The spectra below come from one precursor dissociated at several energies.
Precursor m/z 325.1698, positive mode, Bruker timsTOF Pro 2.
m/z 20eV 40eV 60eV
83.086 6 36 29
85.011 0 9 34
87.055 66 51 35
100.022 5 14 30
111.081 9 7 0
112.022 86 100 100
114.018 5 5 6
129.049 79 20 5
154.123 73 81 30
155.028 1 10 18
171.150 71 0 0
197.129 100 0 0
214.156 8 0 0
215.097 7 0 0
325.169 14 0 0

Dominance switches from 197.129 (C10H17N2O2+) to 112.022 (C5H6NS+) across the collision energy range.
{"adduct": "[M+H]+", "fragments": "197.129 C10H17N2O2+, 171.150 C9H19N2O+, 155.028 C6H7N2OS+, 154.123 C9H16NO+, 129.049 C5H9N2S+, 112.022 C5H6NS+, 100.022 C4H6NS+, 87.055 C3H7N2O+", "formula": "C15H24N4O2S", "smiles": "Cc1ncsc1CNC(=O)NCCNC(=O)CC1CCCC1"}
